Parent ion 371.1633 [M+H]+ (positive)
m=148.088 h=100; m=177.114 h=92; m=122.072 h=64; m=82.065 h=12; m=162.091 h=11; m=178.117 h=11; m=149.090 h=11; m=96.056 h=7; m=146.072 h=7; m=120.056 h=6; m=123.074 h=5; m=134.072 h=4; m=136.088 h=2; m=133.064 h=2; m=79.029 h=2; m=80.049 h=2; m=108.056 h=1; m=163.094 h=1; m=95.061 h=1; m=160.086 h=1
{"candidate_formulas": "C12H27ClN6O3S (+1.7 ppm), C18H19FN6O2 (+1.8 ppm), C13H20ClFN10 (+4.1 ppm); 83 CHNOPSFCl formulas within 10 ppm", "formula": "C18H19FN6O2", "smiles": "Fc1ccc(OCc2noc(CN3CCN(c4ncccn4)CC3)n2)cc1", "instrument": "Bruker timsTOF Pro 2", "collision_energy": "40 eV", "ccs": "174.4"}
